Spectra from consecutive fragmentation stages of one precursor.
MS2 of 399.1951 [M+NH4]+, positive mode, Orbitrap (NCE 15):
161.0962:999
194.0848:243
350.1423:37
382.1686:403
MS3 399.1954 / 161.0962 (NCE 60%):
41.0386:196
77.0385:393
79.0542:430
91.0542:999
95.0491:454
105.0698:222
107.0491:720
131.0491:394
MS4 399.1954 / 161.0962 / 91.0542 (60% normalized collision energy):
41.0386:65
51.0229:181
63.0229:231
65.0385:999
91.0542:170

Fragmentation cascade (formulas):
C19H31N2O5S+, minus C8H18N2O4S gives C11H13O+, minus C4H6O gives C7H7+
{"formula": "C19H27NO5S", "smiles": "COCCN(C(=O)C1CC(C)(C)Oc2ccccc21)C1CCS(=O)(=O)C1", "name": "N-(1,1-dioxo-1lambda6-thiolan-3-yl)-N-(2-methoxyethyl)-2,2-dimethyl-3,4-dihydro-2H-1-benzopyran-4-carboxamide"}
